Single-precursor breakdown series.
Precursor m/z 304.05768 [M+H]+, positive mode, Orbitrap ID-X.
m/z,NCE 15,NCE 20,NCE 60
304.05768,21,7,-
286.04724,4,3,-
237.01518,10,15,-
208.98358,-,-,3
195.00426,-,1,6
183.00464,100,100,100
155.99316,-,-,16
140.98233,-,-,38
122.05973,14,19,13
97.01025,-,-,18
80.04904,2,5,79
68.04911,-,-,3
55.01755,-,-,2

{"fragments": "237.01518 C10H9N2OS2+; 183.00464 C7H7N2S2+; 122.05973 C7H8NO+; 80.04904 C5H6N+", "formula": "C14H13N3OS2", "smiles": "O=C(CCn1cccc1)Nc1nc(-c2cccs2)cs1"}
